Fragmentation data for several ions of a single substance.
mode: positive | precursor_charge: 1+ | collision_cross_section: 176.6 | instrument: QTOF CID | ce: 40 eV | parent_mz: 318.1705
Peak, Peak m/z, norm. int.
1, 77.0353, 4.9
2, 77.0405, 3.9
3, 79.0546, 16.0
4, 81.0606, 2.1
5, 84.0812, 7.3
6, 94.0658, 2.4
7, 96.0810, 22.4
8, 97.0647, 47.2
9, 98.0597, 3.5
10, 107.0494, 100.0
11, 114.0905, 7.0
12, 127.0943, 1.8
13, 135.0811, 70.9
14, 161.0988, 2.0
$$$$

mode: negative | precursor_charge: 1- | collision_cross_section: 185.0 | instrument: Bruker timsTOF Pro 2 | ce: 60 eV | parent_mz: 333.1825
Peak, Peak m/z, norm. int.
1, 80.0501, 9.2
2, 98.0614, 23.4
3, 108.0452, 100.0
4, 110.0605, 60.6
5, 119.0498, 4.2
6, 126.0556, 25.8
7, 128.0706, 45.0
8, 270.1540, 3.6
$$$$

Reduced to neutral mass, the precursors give 334.1898 from 318.1705 as [M+H-NH3]+, 334.1898 from 333.1825 as [M-H]-.
What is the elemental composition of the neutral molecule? C18H26N2O4. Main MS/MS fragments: from the [M+H-NH3]+ precursor, 135.0811 C9H11O+; 107.0494 C7H7O+; 97.0647 C6H9O+; 96.0810 C6H10N+; 79.0546 C6H7+. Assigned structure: CCOc1ccc(CCC(=O)NCC2(C(N)=O)CCOCC2)cc1.
